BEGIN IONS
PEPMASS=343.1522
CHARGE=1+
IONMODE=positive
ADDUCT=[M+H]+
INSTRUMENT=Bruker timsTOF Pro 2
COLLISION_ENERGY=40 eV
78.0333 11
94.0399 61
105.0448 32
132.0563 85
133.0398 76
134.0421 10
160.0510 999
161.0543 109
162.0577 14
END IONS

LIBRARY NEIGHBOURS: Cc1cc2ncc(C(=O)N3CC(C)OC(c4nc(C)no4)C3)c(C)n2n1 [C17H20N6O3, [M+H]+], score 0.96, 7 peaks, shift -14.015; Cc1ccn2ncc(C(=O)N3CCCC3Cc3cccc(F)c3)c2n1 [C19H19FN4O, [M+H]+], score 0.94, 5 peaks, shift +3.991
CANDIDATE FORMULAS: C10H24Cl2N8O (-0.3 ppm), C16H18N6O3 (+2.6 ppm), C16H18F4N4 (-5.4 ppm), C13H24F2N2O4S (+7.1 ppm); 60 CHNOPSFCl formulas within 10 ppm
FORMULA: C16H18N6O3
NAME: (2R,6R)-2-methyl-6-(3-methyl-1,2,4-oxadiazol-5-yl)-4-{5-methylpyrazolo[1,5-a]pyrimidine-6-carbonyl}morpholine
SMILES: Cc1noc(C2CN(C(=O)c3cn4nccc4nc3C)CC(C)O2)n1
